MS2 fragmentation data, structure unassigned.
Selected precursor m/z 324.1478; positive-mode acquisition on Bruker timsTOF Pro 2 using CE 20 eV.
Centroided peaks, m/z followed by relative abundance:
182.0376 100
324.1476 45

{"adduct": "[M+H]+", "precursor_ion": "C16H23ClN3O2+", "formula": "C16H22ClN3O2", "rdbe": "7", "groups": "amide; primary amine; aniline nitrogen; benzene ring; piperidine; aryl chloride", "smiles": "CC1CC(N)CCN1C(=O)CN1CCOc2ccc(Cl)cc21"}
